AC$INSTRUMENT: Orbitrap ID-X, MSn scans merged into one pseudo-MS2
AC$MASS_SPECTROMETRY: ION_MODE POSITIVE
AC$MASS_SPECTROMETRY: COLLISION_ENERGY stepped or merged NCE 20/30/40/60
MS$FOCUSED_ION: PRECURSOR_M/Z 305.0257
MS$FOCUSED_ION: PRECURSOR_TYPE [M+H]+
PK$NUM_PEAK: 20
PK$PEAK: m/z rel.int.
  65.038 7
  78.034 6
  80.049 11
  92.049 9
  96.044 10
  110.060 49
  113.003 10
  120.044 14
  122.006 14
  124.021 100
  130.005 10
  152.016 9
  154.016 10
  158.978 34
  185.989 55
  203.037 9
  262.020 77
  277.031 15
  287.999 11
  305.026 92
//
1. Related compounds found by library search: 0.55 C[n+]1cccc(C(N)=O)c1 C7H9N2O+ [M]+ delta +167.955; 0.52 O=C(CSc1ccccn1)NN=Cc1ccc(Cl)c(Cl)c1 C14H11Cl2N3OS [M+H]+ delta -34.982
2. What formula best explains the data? C13H9ClN4OS
3. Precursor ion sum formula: C13H10ClN4OS+
4. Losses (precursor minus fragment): H3N (ammonia) to 287.999, CO (carbon monoxide) to 277.031
5. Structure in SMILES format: O=c1nc(SCc2ccccn2)nc2ccc(Cl)cn12
